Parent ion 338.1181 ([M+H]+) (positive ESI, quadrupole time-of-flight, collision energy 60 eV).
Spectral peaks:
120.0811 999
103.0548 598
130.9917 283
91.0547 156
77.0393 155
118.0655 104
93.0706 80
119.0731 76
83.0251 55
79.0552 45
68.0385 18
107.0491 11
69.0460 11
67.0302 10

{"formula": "C15H19N3O4S", "smiles": "n1(C(C)C)cc(S(=O)(=O)NC(Cc2ccccc2)C(=O)O)cn1"}
